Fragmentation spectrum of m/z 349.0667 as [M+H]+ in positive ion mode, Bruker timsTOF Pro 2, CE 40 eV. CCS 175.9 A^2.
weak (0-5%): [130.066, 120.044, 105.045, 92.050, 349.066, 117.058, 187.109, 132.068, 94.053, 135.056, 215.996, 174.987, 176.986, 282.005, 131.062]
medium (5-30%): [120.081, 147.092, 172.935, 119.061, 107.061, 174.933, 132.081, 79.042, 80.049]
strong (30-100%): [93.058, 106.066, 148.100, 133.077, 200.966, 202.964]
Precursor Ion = C15H18BrN4O+
Formula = C15H17BrN4O
Smiles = CCn1cc(Br)c(C(=O)N(Cc2ccncc2)C2CC2)n1
